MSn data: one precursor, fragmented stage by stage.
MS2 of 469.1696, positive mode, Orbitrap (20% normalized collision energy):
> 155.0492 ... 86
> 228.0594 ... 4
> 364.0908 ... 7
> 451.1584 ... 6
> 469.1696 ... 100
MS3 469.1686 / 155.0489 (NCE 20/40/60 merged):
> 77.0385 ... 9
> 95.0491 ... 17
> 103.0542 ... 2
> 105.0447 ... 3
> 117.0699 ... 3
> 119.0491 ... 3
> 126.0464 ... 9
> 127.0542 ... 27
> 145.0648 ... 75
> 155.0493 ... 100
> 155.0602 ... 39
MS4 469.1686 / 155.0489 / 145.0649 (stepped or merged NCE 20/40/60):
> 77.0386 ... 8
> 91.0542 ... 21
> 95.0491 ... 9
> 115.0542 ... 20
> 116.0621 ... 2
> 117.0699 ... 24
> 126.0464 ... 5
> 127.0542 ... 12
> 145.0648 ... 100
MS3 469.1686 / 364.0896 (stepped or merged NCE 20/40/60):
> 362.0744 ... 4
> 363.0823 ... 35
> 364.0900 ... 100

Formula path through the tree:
C27H25N4O2S+, minus C16H18N4OS gives C11H7O+
C27H25N4O2S+, minus C4H11NO2 gives C23H14N3S+
Which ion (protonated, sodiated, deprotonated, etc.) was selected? [M+H]+. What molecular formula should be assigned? C27H24N4O2S. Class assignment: Naphthalenes / Naphthalenecarboxylic acids and derivatives. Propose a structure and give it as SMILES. O=C(Nc1ccccc1-c1cn2c(CN3CCC(O)C3)csc2n1)c1ccc2ccccc2c1.
